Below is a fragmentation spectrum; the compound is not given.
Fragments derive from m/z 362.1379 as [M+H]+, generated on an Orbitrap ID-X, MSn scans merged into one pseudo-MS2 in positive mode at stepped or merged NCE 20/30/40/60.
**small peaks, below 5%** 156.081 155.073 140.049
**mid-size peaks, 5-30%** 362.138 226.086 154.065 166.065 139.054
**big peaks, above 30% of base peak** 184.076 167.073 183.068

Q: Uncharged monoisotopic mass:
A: 361.1314
Q: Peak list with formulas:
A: 226.086 C14H12NO2+, 184.076 C12H10NO+, 183.068 C12H9NO+, 167.073 C12H9N+, 166.065 C12H8N+, 156.081 C11H10N+, 154.065 C11H8N+
Q: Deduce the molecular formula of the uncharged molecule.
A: C22H19NO4
Q: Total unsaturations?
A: 14
Q: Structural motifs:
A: ester, benzene ring, pyridine
Q: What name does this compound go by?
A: bisacodyl
Q: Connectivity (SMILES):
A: CC(=O)Oc1ccc(C(c2ccc(OC(C)=O)cc2)c2ccccn2)cc1
